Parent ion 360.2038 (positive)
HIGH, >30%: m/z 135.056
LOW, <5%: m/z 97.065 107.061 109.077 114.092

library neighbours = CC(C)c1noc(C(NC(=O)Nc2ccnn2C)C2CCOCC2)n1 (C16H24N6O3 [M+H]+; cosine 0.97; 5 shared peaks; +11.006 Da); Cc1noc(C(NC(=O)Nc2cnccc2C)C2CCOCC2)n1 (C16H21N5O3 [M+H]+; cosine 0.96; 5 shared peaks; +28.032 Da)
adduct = [M+H]+
candidate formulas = C17H33Cl2F2N (+2.0 ppm), C18H25N5O3 (+2.2 ppm), C18H25F4N3 (-5.4 ppm), C16H24F3N5O (+9.0 ppm); 39 CHNOPSFCl formulas within 10 ppm
formula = C18H25N5O3
fragments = 135.056 C7H7N2O+, 109.077 C6H9N2+, 107.061 C6H7N2+
smiles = Cc1ccncc1NC(=O)NC(c1nc(C(C)C)no1)C1CCOCC1
name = 3-(4-methylpyridin-3-yl)-1-[(oxan-4-yl)[3-(propan-2-yl)-1,2,4-oxadiazol-5-yl]methyl]urea
instrument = Bruker timsTOF Pro 2
collision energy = 40 eV
ccs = 194.3
